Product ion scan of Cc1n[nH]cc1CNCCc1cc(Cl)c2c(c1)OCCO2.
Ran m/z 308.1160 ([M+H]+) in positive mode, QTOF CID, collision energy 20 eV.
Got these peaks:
95.060 (999), 197.036 (216), 214.062 (231), 226.063 (116), 291.090 (26)
